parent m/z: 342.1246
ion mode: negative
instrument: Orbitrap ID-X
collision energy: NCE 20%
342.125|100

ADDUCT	[M-H]-
CANDIDATE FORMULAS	C11H15F2N9O2 (+0.6 ppm), C21H17N3O2 (-0.6 ppm), C9H20F2N7O3P (-4.2 ppm); 30 CHNOPSFCl formulas within 5 ppm
FORMULA	C21H17N3O2
PRECURSOR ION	C21H16N3O2-
